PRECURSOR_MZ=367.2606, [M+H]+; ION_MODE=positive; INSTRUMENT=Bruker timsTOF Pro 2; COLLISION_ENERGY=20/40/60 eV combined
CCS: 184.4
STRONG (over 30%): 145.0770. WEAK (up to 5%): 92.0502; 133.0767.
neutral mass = 366.2532
candidate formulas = C21H30N6 (+0.4 ppm), C18H39FN2S2 (-1.5 ppm), C18H31FN6O (-2.8 ppm), C20H37F3S (-9.5 ppm); 27 CHNOPSFCl formulas within 10 ppm
formula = C21H30N6
precursor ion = C21H31N6+
smiles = Cc1ccc2ncc(CN(C)CC3CCCN(C)C3c3cnn(C)c3)n2c1
